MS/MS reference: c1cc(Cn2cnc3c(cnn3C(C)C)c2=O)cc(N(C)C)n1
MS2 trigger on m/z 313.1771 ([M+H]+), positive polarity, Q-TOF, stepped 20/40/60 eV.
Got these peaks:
strong (>30%): 313.178
medium (5-30%): 136.100 271.131 135.092 106.065 120.069 107.072 94.065
Collision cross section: 180.5
